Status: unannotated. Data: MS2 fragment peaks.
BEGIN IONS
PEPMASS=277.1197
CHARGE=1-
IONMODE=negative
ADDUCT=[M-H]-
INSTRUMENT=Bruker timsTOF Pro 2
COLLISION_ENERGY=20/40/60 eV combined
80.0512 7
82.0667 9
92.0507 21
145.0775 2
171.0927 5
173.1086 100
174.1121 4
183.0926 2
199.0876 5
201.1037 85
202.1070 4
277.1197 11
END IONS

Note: [M-H]- assumed; M = 277.1197 + 1.0073 = 278.1270 Da.
19 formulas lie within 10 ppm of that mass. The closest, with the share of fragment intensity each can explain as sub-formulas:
C14H18N2O4 +1.1 ppm, 100%
C15H14N6 -3.7 ppm, 97%
C8H19N6O3P +4.9 ppm, 100%
Candidate C14H18N2O4 preferred (+1.1 ppm, RDBE 7); candidates such as C8H19N6O3P achieve the same coverage only with more heteroatom kinds.
Top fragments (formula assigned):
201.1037 C12H13N2O-, loss of C2H4O3
199.0876 C12H11N2O-, loss of C2H6O3
173.1086 C11H13N2-, loss of C3H4O4
171.0927 C11H11N2-, loss of C3H6O4
92.0507 C6H6N-, loss of C8H11NO4
82.0667 C5H8N-, loss of C9H9NO4
80.0512 C5H6N-, loss of C9H11NO4
Fragment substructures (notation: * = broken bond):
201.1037 *CC1(*)CCCN1C(=O)c1ccnc(C)c1
199.0876 *CC1(*)CCCN1C(=O)c1ccnc(C)c1
92.0507 *c1ccnc(C)c1
80.0512 *c1ccnc(*)c1
Hence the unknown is COCC1(C(=O)O)CCCN1C(=O)c1ccnc(C)c1, corresponding to C14H18N2O4.
